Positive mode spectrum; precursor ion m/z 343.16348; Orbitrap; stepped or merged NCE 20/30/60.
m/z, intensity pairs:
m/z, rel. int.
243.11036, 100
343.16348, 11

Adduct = [M+Na]+
Formula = C17H24N2O4
Smiles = N(C(=O)C1CCCN1C(=O)OC(C)(C)C)c1ccc(OC)cc1
Name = tert-butyl 2-[(4-methoxyphenyl)carbamoyl]pyrrolidine-1-carboxylate
